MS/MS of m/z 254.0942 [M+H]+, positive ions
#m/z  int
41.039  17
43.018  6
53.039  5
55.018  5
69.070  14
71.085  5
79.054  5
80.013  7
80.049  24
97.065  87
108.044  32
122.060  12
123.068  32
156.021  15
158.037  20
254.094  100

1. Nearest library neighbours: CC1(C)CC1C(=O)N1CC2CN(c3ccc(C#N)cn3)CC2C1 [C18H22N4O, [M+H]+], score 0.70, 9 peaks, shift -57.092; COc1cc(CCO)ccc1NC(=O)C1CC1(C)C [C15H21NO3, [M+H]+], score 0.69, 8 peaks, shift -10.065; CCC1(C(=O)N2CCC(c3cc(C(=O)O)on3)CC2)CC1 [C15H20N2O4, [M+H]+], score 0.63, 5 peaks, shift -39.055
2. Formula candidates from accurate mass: C13H16ClNO2 (-0.1 ppm), C6H16ClN7S (-2.8 ppm), C8H17Cl2N5 (+3.3 ppm); 10 CHNOPSFCl formulas within 5 ppm
3. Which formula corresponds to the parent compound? C13H16ClNO2
4. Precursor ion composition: C13H17ClNO2+
5. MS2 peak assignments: 123.068 C7H9NO+; 108.044 C6H6NO+; 97.065 C6H9O+
6. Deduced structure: c1cc(NC(=O)C2CC2(C)C)cc(Cl)c1OC
7. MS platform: Orbitrap ID-X, MSn scans merged into one pseudo-MS2
8. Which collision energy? stepped or merged NCE 20/30/40/60
